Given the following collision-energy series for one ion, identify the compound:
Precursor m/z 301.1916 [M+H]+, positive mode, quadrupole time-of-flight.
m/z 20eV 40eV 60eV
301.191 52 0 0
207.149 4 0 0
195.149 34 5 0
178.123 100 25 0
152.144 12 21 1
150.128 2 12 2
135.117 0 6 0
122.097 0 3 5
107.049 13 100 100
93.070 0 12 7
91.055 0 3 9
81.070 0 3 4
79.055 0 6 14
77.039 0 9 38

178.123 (C11H16NO+) is most intense at low collision energy but is overtaken by 107.049 (C7H7O+) at high collision energy.
Best-fit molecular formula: C18H24N2O2
SMILES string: O=C(NCc1ccc(O)cc1)N1CCCC2(CC=CCC2)C1
Give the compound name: N-[(4-hydroxyphenyl)methyl]-2-azaspiro[5.5]undec-8-ene-2-carboxamide
